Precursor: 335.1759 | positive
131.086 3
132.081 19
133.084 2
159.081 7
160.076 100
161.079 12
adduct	[M+H]+
candidate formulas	C21H22N2O2 (+1.5 ppm), C10H24F2N4O6 (+6.7 ppm), C8H24F2N8O2S (-7.4 ppm); 39 CHNOPSFCl formulas within 10 ppm
formula	C21H22N2O2
fragments	160.076 C10H10NO+; 159.081 C11H11O+; 132.081 C9H10N+
name	N-[(1-methyl-2-oxo-2,3-dihydro-1H-indol-5-yl)methyl]-5,6,7,8-tetrahydronaphthalene-1-carboxamide
smiles	c1cc(CNC(=O)c2cccc3c2CCCC3)cc2c1N(C)C(=O)C2
instrument	Bruker timsTOF Pro 2
collision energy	40 eV
ccs	189.7
